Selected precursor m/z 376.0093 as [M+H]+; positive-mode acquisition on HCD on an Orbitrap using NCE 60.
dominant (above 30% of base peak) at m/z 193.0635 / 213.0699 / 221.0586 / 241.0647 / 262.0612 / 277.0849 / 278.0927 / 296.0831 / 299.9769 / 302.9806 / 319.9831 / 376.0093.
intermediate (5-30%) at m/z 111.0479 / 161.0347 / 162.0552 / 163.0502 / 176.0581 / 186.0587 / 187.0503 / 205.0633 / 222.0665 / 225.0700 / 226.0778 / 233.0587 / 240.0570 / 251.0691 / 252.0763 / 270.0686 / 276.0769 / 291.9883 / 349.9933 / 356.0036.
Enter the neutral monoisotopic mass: 375.0019
Annotated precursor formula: C16H12BrFN3O2+
For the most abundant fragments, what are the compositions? 299.9769 C13H7BrN3O+, 278.0927 C16H12N3O2+, 277.0849 C16H11N3O2+
Chemical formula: C16H11BrFN3O2
What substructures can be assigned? aniline nitrogen; benzene ring; pyrimidine; aryl fluoride; aryl bromide
Give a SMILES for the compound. Fc1c(Br)cccc1Nc1ncnc2cc3c(cc12)OCCO3
